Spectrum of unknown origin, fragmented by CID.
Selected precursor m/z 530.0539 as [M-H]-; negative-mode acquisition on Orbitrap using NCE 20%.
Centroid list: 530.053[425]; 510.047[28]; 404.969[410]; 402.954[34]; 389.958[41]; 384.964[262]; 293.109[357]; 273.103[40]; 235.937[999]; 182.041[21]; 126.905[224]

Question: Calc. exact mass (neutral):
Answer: 531.0631
Question: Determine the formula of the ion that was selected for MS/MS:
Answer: C21H20F3IN3O2-
Question: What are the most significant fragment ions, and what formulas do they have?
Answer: 235.937 C6H4FIN-, 126.905 I-
Question: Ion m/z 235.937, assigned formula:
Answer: C6H4FIN-
Question: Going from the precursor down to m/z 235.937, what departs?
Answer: C15H16F2N2O2
Question: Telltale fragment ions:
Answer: 126.905 = iodide
Question: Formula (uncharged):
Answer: C21H21F3IN3O2
Question: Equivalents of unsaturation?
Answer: 11
Question: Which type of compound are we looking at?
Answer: Benzenoids > Benzene and substituted derivatives > Benzoic acids and derivatives
Question: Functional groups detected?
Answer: amide, alcohol, secondary amine, aniline nitrogen, benzene ring, piperidine, aryl fluoride
Question: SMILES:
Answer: O=C(c1ccc(F)c(F)c1Nc1ccc(I)cc1F)N1CC(O)(C2CCCCN2)C1
Question: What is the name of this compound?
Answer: Cobimetinib
